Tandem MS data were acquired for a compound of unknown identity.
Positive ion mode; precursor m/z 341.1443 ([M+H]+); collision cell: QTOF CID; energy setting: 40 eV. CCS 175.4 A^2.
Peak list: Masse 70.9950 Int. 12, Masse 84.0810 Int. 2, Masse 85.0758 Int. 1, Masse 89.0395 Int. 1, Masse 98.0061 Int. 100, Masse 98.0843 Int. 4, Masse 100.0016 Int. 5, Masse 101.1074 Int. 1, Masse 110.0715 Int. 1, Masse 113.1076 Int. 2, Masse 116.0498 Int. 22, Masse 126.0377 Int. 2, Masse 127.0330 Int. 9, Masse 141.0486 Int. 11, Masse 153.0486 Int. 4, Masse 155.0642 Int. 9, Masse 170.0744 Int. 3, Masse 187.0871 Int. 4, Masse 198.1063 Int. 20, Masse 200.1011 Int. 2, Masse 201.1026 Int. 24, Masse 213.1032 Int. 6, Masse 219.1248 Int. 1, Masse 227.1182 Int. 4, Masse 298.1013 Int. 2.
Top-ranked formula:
C18H20N4OS
Structure, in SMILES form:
N#Cc1ccc(CC(=O)N2CCCN(Cc3cscn3)CC2)cc1
